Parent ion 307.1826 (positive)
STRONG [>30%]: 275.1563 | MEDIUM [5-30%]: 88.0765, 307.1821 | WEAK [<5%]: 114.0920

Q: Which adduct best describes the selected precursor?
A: [M+H]+
Q: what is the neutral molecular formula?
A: C17H23FN2O2
Q: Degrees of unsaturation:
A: 7
Q: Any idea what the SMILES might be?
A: COC(CN1CCC(c2c[nH]c3cc(F)ccc23)CC1)OC
Q: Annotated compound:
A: 3-[1-(2,2-dimethoxyethyl)piperidin-4-yl]-6-fluoro-1H-indole
Q: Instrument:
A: Bruker timsTOF Pro 2
Q: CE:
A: 20 eV
